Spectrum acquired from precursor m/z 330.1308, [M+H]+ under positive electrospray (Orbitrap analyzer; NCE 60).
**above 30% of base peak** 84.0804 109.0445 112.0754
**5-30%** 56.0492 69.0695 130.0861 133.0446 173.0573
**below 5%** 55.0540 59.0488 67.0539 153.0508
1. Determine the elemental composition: C16H18F3NO3
2. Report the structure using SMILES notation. O=C(O)C1CCCN(C(=O)CC(c2ccccc2)C(F)(F)F)C1
